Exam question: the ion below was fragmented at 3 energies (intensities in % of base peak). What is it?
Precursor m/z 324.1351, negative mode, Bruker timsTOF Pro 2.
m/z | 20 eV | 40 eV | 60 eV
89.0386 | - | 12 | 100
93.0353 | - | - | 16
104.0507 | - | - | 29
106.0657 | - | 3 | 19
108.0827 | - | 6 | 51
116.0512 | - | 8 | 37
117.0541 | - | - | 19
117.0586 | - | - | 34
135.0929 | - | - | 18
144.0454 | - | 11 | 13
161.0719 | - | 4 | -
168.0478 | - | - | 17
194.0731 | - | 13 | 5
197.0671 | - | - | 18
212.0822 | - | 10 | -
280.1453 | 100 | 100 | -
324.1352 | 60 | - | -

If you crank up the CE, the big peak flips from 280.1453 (C17H18N3O-) to 89.0386 (C7H5-).
{"adduct": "[M-H]-", "fragments": "280.1453 C17H18N3O-, 194.0731 C12H8N3-, 144.0454 C9H6NO-, 135.0929 C8H11N2-, 117.0586 C8H7N-, 116.0512 C8H6N-, 106.0657 C7H8N-, 104.0507 C7H6N-", "formula": "C18H19N3O3", "smiles": "O=C(O)c1ccc2c(c1)CN(C(=O)c1ccnn1C1CCCC1)C2"}
